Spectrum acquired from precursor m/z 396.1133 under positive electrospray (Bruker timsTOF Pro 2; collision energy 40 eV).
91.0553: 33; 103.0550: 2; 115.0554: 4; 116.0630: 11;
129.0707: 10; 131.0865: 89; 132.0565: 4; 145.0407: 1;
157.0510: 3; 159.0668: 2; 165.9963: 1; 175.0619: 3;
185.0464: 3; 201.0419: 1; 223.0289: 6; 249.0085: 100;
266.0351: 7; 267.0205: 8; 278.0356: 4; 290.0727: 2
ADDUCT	[M+H]+
NEUTRAL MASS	395.1052
CANDIDATE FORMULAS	C19H17N5O3S (+2.1 ppm), C16H15F6N3O2 (-2.1 ppm), C14H22ClN3O8 (-8.9 ppm), C13H28ClFNO5PS (-9.7 ppm); 163 CHNOPSFCl formulas within 10 ppm
FORMULA	C19H17N5O3S
PRECURSOR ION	C19H18N5O3S+
FRAGMENTS	249.0085 C9H5N4O3S+; 131.0865 C10H11+; 91.0553 C7H7+
SMILES	O=C(c1nc2n(n1)-c1ccccc1S(=O)(=O)N2)N1CCCC1c1ccccc1
